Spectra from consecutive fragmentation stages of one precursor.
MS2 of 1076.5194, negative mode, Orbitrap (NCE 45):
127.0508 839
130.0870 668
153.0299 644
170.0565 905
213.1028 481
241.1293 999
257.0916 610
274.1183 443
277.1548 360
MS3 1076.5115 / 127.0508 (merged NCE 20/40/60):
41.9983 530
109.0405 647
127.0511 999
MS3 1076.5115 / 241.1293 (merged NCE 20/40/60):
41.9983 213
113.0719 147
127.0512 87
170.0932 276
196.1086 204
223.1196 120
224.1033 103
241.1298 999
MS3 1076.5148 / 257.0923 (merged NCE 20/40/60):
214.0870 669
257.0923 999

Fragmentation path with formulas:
C50H70N13O14-, minus C36H57N11O11 gives C14H13N2O3-
1. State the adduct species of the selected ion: [M-H]-
2. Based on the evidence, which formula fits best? C50H71N13O14
3. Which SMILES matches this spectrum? CCC(C)C(NC(=O)C(Cc1ccccc1)NC(=O)C(CCC(N)=O)NC(=O)CNC(=O)C(CC(N)=O)NC(=O)C(CCC(N)=O)NC(=O)C1CCCN1C(=O)C(CCC(N)=O)NC(=O)C(N)Cc1ccccc1)C(=O)O
4. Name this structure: Nucleoprotein (396-404)
